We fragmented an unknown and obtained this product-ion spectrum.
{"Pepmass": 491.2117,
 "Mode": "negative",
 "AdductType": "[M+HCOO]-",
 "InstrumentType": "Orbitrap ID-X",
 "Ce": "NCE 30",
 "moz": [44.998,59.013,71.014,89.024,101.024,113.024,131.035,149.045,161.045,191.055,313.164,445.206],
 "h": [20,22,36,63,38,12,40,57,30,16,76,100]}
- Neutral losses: CH2O2 (formic acid from the adduct) to 445.206
- Provide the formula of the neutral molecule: C21H34O10
- So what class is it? Terpene glycosides
- Predicted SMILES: CC1(C)C2CC=C(COC3OC(COC4OCC(O)C(O)C4O)C(O)C(O)C3O)C1C2
- Give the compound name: [(1S,5R)-6,6-Dimethylbicyclo[3.1.1]hept-2-en-2-yl]methyl 6-O-alpha-L-arabinopyranosyl-beta-D-glucopyranoside
- List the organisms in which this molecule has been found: Rhodiola sacra, Rhodiola chrysanthemifolia, Rhodiola sachalinensis, Rhodiola rosea
